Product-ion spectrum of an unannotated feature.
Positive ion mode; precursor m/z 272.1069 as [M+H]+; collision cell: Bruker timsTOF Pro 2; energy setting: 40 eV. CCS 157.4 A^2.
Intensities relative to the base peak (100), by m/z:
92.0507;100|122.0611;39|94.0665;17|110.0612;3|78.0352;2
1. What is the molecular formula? C11H17N3O3S
2. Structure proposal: COc1ncccc1CN1CCC(S(N)(=O)=O)C1
